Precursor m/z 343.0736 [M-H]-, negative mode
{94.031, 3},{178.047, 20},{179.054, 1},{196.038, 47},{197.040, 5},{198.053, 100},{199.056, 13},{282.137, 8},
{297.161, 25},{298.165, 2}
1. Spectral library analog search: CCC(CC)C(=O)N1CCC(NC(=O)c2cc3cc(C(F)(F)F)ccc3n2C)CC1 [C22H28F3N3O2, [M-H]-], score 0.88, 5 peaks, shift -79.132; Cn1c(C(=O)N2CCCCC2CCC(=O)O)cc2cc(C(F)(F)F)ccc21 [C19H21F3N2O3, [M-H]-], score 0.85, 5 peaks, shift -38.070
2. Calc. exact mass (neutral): 344.0806
3. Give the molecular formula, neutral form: C15H15F3N2O2S
4. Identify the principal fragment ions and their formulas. 198.053 C10H7F3N-, 196.038 C10H5F3N-, 178.047 C10H6F2N-
5. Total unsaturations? 8
6. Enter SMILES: Cn1c(C(=O)NC2CCS(=O)C2)cc2cc(C(F)(F)F)ccc21
7. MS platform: Bruker timsTOF Pro 2
8. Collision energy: 40 eV
9. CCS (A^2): 178.9
